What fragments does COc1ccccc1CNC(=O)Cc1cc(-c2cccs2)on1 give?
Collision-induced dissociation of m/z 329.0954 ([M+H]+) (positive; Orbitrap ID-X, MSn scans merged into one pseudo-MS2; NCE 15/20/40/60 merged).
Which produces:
121.0646	100
106.0412	4
105.0446	3
95.0490	9
91.0541	17
78.0463	52
77.0385	15
65.0385	6
52.0307	6
51.0229	8
